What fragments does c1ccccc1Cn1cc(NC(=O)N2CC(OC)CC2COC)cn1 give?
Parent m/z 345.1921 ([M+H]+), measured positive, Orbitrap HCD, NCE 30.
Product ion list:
71.0488	60	C4H7O+
80.0490	52	C5H6N+
82.0647	229	C5H8N+
91.0538	983	C7H7+
97.0644	70	C6H9O+
112.0751	38	C6H10NO+
114.0909	999	C6H12NO+
140.0703	76	C7H10NO2+
144.1015	272	C7H14NO2+
146.1171	549	C7H16NO2+
170.1535	114
172.0965	146	C8H14NO3+
176.0339	187
200.0814	96	C11H10N3O+
206.0815	42
313.1656	100	C17H21N4O2+
